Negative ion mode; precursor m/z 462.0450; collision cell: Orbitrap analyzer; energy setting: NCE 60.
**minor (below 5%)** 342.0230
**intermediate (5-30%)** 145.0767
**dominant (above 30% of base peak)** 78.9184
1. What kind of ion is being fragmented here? [M-H]-
2. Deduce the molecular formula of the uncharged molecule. C23H18BrN3O3
3. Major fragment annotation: 342.0230 C16H13BrN3O-; 145.0767 C9H9N2-; 78.9184 Br-
4. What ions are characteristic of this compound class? 78.9184 = bromide
5. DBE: 16
6. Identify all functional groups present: carboxylic acid, amide, nitrile, benzene ring, aryl bromide
7. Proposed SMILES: Cc1cc(C=C(C#N)C(=O)Nc2cccc(Br)c2)c(C)n1-c1ccc(C(=O)O)cc1
